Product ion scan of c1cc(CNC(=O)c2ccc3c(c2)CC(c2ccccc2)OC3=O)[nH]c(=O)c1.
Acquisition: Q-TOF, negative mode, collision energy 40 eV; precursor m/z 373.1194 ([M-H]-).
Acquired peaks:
LOW [up to 5%]: 119.025. MID [5 to 30%]: 223.077; 311.119; 179.087. HIGH [over 30%]: 94.030; 149.036; 121.041; 329.131.
